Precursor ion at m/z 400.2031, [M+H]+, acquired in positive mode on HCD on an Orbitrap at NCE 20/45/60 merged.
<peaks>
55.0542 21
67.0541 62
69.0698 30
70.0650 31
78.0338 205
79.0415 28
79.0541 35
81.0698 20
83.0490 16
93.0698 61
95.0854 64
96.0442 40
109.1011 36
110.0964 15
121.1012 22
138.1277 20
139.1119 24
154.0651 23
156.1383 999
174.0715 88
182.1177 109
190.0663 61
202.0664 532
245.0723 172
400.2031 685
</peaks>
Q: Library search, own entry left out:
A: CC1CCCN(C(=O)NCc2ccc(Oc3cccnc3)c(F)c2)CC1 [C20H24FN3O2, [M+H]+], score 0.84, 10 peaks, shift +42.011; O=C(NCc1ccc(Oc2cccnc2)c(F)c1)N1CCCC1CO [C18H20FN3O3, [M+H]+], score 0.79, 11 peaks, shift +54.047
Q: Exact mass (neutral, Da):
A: 399.1958
Q: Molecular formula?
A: C22H26FN3O3
Q: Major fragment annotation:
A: 202.0664 C12H9FNO+; 156.1383 C9H18NO+; 78.0338 C5H4N+
Q: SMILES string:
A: O=C(NCc1ccc(Oc2cccnc2)c(F)c1)N1CCC(C2CCOCC2)C1
